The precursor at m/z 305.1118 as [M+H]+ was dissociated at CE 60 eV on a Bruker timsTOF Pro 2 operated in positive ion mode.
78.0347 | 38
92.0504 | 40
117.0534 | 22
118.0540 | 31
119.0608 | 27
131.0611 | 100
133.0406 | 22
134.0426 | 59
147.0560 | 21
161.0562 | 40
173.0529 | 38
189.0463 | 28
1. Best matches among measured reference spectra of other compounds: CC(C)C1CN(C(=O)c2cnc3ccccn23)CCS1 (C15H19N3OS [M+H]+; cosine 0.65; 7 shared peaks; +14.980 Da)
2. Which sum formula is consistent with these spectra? C13H15F3N2O3
3. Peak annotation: 189.0463 C10H6FN2O+, 134.0426 C5H6F2NO+, 119.0608 C7H7N2+
4. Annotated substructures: ester; pyridine; morpholine; trifluoromethyl
5. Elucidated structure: CCOC(=O)c1cccnc1N1CCOC(C(F)(F)F)C1
6. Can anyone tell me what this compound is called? ethyl 2-[2-(trifluoromethyl)morpholin-4-yl]pyridine-3-carboxylate
